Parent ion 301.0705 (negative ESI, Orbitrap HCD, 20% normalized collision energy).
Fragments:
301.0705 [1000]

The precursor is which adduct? [M-H]-. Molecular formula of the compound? C15H9F3N4.
